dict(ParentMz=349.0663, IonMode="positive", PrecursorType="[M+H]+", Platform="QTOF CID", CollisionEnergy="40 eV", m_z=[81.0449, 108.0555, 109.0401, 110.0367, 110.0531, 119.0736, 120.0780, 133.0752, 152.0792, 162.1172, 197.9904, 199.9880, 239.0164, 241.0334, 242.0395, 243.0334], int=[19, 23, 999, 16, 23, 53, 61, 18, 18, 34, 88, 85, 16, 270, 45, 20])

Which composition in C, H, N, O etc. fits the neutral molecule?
C15H17BrN4O
Suggested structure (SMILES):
Cc1nc(C(=O)N2CCN(c3cccc(Br)c3)CC2)c[nH]1
